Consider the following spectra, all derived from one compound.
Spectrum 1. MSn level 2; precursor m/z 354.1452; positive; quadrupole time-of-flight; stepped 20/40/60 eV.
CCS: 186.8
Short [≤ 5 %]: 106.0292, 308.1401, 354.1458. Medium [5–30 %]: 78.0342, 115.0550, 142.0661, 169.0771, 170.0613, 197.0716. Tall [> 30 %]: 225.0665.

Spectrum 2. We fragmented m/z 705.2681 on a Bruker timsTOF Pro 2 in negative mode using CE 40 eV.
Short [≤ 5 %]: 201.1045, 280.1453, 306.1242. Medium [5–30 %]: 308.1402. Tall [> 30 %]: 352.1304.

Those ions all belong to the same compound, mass 353.1379 from 354.1452 as [M+H]+; 353.1377 from 705.2681 as [2M-H]-.
formula: C19H19N3O4
fragments: from the [2M-H]- precursor, 352.1304 C19H18N3O4-, 308.1402 C18H18N3O2-, 306.1242 C18H16N3O2-, 280.1453 C17H18N3O-
smiles: O=C(Nc1cccc(C(=O)N2CCCCC2C(=O)O)c1)c1ccccn1
